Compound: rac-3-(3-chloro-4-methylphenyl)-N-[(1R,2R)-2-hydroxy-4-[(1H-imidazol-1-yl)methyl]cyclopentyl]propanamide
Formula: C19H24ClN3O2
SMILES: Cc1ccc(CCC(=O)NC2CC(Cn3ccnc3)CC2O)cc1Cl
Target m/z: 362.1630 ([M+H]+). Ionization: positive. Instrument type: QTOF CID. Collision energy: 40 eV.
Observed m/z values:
69.0454   73; 77.0391   60; 79.0549   136; 96.0816   999; 97.0656   130; 114.0922   176; 139.0318   535; 153.0477   592; 181.0424   79; 198.0692   71; 294.1263   82; 362.1640   79
